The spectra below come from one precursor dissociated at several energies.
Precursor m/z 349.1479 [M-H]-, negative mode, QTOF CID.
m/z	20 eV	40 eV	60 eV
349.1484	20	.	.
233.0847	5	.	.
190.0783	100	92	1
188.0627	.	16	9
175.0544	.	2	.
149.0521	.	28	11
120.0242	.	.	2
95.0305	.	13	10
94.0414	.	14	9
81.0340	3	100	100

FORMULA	C20H19FN4O
SMILES	O=C(Nc1ccnn1Cc1ccc(F)cc1)NC1Cc2ccccc2C1
